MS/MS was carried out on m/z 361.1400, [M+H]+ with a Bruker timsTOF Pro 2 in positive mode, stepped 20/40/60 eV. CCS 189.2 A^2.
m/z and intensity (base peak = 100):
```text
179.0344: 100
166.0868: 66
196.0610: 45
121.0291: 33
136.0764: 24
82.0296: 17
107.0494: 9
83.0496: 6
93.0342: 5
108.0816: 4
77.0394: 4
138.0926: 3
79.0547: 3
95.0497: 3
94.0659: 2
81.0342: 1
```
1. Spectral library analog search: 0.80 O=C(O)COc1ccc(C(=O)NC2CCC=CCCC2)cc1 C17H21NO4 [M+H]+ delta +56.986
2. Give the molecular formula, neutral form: C18H20N2O6
3. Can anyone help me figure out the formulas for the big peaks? 196.0610 C9H10NO4+, 179.0344 C9H7O4+, 166.0868 C9H12NO2+, 136.0764 C8H10NO+, 121.0291 C7H5O2+, 107.0494 C7H7O+, 83.0496 C5H7O+, 82.0296 C4H4NO+
4. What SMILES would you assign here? Cc1cc(C2(NC(=O)c3ccc(OCC(=O)O)cc3)CCOCC2)on1
5. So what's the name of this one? 2-(4-{[4-(3-methyl-1,2-oxazol-5-yl)oxan-4-yl]carbamoyl}phenoxy)acetic acid
